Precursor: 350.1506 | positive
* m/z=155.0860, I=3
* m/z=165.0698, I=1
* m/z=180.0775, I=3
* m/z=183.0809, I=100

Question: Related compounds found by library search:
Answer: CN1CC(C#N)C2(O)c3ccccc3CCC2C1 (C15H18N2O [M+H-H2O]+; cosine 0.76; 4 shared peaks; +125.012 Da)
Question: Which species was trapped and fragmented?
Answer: [M+H]+
Question: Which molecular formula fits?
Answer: C20H19N3O3
Question: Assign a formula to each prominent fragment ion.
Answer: 183.0809 C13H11O+
Question: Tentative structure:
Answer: Cc1n[nH]c(=O)c(C(=O)NCc2ccccc2Oc2ccccc2)c1C
Question: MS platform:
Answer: Bruker timsTOF Pro 2
Question: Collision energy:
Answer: 20 eV
Question: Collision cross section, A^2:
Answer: 179.2
